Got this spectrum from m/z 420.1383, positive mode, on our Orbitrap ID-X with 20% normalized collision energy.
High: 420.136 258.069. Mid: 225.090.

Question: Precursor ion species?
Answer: [M+H]+
Question: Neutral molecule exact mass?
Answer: 419.1304
Question: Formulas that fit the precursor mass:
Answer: C23H21N3O3S (+1.6 ppm), C13H28ClFN5O3PS (-3.1 ppm), C18H22ClN7OS (+3.6 ppm); 93 CHNOPSFCl formulas within 5 ppm
Question: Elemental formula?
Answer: C23H21N3O3S
Question: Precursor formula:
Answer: C23H22N3O3S+
Question: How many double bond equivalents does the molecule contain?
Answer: 15
Question: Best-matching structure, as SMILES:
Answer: COc1cccc(CCC(=O)Nc2ccc3c(c2)Sc2ncccc2C(=O)N3C)c1
